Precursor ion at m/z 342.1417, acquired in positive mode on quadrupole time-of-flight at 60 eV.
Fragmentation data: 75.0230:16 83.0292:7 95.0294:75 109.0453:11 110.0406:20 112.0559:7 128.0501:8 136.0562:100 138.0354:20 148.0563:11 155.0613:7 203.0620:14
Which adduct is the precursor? [M+H]+. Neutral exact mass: 341.1340. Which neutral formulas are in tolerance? C11H19ClF3N7 (+0.5 ppm), C19H17F2N3O (+1.3 ppm), C7H20F4N7O2P (-2.3 ppm), C16H24ClN3OS (+4.6 ppm), C11H21F6N3S (-4.7 ppm); 56 CHNOPSFCl formulas within 10 ppm. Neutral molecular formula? C19H17F2N3O. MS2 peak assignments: 203.0620 C11H8FN2O+, 148.0563 C9H7FN+, 138.0354 C7H5FNO+, 136.0562 C8H7FN+, 110.0406 C6H5FN+, 109.0453 C7H6F+, 95.0294 C6H4F+, 75.0230 C6H3+. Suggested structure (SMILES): CCN(C(=O)c1cnn(-c2ccccc2F)c1C)c1cccc(F)c1.
